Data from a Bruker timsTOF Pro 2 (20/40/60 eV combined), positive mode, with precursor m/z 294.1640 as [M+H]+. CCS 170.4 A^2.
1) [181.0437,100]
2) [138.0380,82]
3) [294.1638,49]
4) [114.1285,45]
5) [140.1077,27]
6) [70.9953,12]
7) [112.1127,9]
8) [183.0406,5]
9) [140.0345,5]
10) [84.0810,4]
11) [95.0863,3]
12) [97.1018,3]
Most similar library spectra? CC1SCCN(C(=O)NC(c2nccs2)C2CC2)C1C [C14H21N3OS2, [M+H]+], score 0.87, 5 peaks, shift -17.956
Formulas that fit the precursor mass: C15H23N3OS (+1.8 ppm), C20H20FN (-4.3 ppm), C14H28ClNOS (-4.4 ppm), C12H27N3OS2 (-9.7 ppm); 18 CHNOPSFCl formulas within 10 ppm
What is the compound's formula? C15H23N3OS
Sum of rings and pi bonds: 6
Tentative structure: O=C(NCc1csc(C2CC2)n1)N1CCCCCCC1
